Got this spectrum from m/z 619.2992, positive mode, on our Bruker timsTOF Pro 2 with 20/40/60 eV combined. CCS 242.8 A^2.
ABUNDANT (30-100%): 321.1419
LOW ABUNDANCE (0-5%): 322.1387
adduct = [2M+Na]+
neutral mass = 298.1542
formula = C15H18N6O
fragments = 321.1419 C15H18N6NaO+
rdbe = 10
